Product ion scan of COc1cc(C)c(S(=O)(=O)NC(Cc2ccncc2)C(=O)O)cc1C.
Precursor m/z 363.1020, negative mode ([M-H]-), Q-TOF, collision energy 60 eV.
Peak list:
(63.9629, 31) <O2S->; (78.0359, 40) <C5H4N->; (78.9731, 4) <HNO2S->; (102.0368, 2); (104.0520, 27) <C7H6N->; (120.0586, 100) <C8H8O->; (135.0692, 60) <C8H9NO->; (135.0812, 45) <C9H11O->; (136.0537, 20); (199.0302, 18); (199.0424, 6) <C9H11O3S->; (214.0527, 3) <C9H12NO3S->
CCS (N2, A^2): 185.9
